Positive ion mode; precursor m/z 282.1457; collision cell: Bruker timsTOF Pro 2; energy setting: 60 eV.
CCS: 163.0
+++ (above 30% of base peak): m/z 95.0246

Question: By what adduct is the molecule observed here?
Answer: [M+H]+
Question: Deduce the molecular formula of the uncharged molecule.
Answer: C13H19N3O4
Question: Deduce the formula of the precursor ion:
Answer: C13H20N3O4+
Question: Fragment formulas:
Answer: 95.0246 C4H3N2O+
Question: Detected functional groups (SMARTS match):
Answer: carboxylic acid, amide, morpholine, pyrazole
Question: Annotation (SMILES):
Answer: CC(C)n1ccc(C(=O)N2CCOC(CC(=O)O)C2)n1
